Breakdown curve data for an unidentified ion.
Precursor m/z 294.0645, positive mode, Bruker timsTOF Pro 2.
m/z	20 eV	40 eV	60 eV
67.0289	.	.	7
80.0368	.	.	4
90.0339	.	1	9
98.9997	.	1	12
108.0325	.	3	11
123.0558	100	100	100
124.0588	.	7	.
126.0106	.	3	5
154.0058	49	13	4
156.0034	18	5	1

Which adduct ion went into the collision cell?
[M+H]+
Major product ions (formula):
154.0058 C7H5ClNO+; 123.0558 C6H7N2O+
Composition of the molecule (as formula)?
C13H12ClN3O3
Propose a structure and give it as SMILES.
CCc1cc(C(=O)Nc2ccc(C(=O)O)c(Cl)c2)n[nH]1
